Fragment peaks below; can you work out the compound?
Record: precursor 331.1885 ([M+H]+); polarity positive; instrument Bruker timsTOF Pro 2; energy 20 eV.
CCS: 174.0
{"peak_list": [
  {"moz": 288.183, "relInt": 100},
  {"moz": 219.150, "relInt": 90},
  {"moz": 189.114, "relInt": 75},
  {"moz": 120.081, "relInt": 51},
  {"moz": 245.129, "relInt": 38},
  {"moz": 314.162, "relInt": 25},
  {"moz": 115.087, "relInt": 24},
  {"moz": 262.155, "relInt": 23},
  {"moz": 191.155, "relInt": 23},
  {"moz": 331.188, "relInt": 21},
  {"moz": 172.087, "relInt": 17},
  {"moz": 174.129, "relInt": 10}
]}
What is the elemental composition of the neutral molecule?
C16H22N6O2
Contained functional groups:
amide, urea, benzene ring
Top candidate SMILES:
CC(C)C(NC(N)=O)C(=O)NCc1ccccc1Cn1cncn1
Which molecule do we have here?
2-(carbamoylamino)-3-methyl-N-({2-[(1H-1,2,4-triazol-1-yl)methyl]phenyl}methyl)butanamide
